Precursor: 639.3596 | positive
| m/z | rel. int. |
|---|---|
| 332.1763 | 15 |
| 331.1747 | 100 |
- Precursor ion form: [2M+Na]+
- Formula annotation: C15H24N4O3
- Annotate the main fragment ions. 331.1747 C15H24N4NaO3+
- Which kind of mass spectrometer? Bruker timsTOF Pro 2
- Collision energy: 60 eV
- CCS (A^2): 258.7
